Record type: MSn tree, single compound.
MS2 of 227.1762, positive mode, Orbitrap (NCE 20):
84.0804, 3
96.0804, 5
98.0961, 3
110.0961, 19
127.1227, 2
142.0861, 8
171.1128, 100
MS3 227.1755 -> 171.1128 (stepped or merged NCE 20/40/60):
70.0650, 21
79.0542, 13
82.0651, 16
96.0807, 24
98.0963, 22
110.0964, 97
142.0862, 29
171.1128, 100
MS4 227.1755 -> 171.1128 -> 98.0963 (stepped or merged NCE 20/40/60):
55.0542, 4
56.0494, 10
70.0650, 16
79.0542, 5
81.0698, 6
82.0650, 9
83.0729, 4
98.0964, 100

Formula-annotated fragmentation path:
C12H23N2O2+ -(C4H8)-> C8H15N2O2+ -(C2H3NO2)-> C6H12N+
Q: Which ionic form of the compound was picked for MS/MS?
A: [M+H]+
Q: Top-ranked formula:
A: C12H22N2O2
Q: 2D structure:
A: C1CCN(C(=O)OC(C)(C)C)CC12CNC2
